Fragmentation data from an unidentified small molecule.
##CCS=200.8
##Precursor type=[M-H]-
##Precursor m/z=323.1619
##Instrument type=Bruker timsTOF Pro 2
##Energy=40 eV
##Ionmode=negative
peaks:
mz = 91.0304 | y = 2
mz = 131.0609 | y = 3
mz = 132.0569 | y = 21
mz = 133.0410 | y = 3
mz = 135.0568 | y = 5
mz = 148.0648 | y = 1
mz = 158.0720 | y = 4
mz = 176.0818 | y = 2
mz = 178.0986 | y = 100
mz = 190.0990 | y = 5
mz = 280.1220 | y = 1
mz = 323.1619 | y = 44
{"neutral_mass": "324.1699", "precursor_ion": "C17H19N6O-", "fragments": "178.0986 C9H12N3O-; 135.0568 C7H7N2O-; 132.0569 C7H6N3-", "formula": "C17H20N6O", "rdbe": "11", "groups": "phenol; aniline nitrogen; nitrile; pyridine; pyrrolidine; pyrimidine", "smiles": "Cc1nc(N2CCC(c3cc(O)nc(N(C)C)n3)C2)ccc1C#N"}
